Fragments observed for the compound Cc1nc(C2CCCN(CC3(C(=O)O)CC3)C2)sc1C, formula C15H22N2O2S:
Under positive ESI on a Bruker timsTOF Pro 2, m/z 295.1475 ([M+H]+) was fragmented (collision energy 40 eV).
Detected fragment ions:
strong (>30%): 209.1112 [C11H17N2S+] 168.0879 142.0871 [C7H12NO2+] 140.0539 [C7H10NS+]
medium (5-30%): 295.1478 [C15H23N2O2S+] 293.1326 197.1116 [C10H17N2S+] 180.0852 [C10H14NS+] 166.0694 [C9H12NS+] 126.0378 [C6H8NS+] 99.0449 [C5H7O2+] 81.0342 [C5H5O+]
Ion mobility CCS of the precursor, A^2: 165.1
